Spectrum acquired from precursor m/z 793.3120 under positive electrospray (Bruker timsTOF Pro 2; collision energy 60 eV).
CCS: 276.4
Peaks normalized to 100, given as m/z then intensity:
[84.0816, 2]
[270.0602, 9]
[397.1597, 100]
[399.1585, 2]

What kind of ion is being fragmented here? [2M+H]+
Formula: C19H25FN2O4S
Give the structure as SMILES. C1CCCN(S(=O)(=O)c2cc(C(=O)N3CCC4(CCOC4)C3)ccc2F)C1
